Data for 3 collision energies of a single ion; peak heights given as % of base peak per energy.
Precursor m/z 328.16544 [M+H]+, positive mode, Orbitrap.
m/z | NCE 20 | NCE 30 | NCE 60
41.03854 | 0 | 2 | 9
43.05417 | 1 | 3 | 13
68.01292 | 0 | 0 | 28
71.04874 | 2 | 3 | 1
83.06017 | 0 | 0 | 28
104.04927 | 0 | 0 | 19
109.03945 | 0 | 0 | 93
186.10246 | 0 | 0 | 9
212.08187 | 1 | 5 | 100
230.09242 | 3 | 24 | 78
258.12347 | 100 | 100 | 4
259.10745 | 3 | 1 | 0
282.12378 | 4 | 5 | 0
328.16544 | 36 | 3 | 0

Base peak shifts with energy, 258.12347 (C14H16N3O2+) first, then 212.08187 (C12H10N3O+) at the top of the ramp.
Formula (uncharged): C18H21N3O3
Connectivity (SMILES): CCOC(=O)c1c(C)nc(-c2ccccc2)nc1NC(=O)C(C)C
